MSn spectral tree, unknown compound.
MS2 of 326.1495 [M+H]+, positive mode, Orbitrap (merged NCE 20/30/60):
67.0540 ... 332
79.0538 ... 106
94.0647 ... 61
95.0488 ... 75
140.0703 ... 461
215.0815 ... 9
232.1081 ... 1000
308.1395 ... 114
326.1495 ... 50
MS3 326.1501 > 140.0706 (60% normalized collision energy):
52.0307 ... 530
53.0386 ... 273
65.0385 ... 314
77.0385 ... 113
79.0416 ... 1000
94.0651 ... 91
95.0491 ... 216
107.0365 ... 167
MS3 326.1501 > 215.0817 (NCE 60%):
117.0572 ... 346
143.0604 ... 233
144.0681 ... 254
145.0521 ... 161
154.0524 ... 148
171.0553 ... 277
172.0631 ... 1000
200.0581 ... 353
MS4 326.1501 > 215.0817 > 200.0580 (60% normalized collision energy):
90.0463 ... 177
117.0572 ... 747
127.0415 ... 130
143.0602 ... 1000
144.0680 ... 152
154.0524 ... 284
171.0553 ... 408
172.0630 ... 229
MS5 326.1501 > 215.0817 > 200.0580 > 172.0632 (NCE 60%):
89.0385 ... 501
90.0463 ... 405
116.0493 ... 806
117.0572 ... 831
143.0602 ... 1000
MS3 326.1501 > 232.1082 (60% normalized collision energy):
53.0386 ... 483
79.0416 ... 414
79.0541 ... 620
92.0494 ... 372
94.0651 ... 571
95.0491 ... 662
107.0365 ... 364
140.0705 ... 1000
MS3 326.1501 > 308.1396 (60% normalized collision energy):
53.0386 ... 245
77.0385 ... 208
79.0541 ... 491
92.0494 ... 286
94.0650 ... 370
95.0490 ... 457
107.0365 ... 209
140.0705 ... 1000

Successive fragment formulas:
C18H20N3O3+ -(C6H9NO)-> C12H11N2O2+ -(CH3)-> C11H8N2O2+ -(CO)-> C10H8N2O+
C18H20N3O3+ -(C6H6O)-> C12H14N3O2+
C18H20N3O3+ -(H2O)-> C18H18N3O2+
1. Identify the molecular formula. C18H19N3O3
2. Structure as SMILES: COc1cccc(Cn2cccc(NC(=O)C3CC=CC3)c2=O)n1
